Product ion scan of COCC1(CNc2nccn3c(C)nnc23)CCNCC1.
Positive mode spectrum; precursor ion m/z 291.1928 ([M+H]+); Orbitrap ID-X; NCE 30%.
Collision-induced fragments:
**big peaks (>30%)** 142.1226 259.1667
**mid-size peaks (5-30%)** 291.1932 110.0964 162.0775 150.0775
**small peaks (<5%)** 274.1667 140.1070
